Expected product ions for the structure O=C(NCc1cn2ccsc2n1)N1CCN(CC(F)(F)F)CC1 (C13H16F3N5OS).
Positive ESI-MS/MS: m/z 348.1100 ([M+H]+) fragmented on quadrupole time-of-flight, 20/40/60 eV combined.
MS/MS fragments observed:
137.018 100
180.024 64
111.002 12
348.110 11
169.096 10
Ion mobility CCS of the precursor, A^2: 179.8
